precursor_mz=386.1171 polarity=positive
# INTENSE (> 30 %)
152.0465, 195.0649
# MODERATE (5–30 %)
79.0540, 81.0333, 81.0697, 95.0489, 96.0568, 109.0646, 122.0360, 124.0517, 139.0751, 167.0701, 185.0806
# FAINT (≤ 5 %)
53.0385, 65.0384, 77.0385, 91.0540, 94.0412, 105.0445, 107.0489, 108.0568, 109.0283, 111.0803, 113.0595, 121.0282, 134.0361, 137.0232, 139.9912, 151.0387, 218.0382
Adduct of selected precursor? [M+H]+. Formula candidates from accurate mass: C19H19N3O4S (+0.5 ppm), C18H21ClFNO5 (+1.5 ppm), C10H20ClN7O7 (-3.8 ppm), C17H24NO5PS (-3.8 ppm); 70 CHNOPSFCl formulas within 5 ppm. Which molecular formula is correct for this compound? C19H19N3O4S. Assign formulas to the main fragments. 195.0649 C10H11O4+; 139.0751 C8H11O2+; 124.0517 C7H8O2+. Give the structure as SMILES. COc1cc(C(=O)Nc2nnc(Cc3ccccc3)s2)cc(OC)c1OC. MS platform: Orbitrap ID-X. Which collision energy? NCE 60%.
